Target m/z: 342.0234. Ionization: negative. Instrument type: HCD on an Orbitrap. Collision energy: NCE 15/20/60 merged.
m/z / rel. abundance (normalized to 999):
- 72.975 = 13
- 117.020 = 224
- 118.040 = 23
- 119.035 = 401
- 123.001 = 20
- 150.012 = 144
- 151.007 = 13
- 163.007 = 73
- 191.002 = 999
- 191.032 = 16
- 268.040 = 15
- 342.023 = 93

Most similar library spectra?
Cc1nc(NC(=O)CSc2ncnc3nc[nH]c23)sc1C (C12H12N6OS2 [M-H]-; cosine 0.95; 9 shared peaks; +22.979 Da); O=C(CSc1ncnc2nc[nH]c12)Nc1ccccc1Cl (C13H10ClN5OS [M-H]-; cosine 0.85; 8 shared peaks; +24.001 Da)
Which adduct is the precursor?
[M-H]-
Which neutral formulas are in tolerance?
C8H16ClF2NO7S (+0.8 ppm), C13H9N7OS2 (-0.9 ppm), C18H11F2NS2 (+1.7 ppm), C17H10FNO4S (-2.3 ppm), C14H10N5O2PS (+4.1 ppm); 56 CHNOPSFCl formulas within 5 ppm
Write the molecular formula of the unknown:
C13H9N7OS2
Suggested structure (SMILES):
O=C(CSc1ncnc2nc[nH]c12)Nc1cccc2nsnc12
